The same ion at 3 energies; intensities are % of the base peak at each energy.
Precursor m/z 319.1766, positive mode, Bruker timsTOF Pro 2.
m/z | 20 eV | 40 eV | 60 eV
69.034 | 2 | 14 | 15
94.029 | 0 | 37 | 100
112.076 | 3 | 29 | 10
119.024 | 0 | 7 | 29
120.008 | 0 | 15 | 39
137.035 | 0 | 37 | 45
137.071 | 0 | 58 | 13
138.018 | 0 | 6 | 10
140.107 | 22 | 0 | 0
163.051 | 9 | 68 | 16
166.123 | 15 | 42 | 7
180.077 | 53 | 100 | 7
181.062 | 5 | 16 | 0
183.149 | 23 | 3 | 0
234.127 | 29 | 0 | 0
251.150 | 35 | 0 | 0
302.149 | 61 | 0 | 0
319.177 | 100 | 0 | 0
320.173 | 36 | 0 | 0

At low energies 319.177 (C16H23N4O3+) dominates the spectrum; 94.029 (C5H4NO+) does so at high energies.
What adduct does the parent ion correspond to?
[M+H]+
Annotated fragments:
302.149 C16H20N3O3+, 251.150 C12H19N4O2+, 183.149 C10H19N2O+, 180.077 C8H10N3O2+, 166.123 C10H16NO+, 163.051 C8H7N2O2+, 140.107 C8H14NO+, 137.071 C7H9N2O+
What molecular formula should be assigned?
C16H22N4O3
What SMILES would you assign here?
CC1(C)CN(C(=O)C2CC2)CCN1C(=O)c1cc(C(N)=O)c[nH]1
